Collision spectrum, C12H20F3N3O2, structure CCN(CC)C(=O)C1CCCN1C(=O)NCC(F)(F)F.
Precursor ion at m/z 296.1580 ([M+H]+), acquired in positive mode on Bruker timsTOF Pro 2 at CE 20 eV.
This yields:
  195.0747;1000
  171.1497;573
  197.1292;567
  74.0976;88
  70.0665;74
  223.0697;64
  100.0769;64
Collision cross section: 163.3
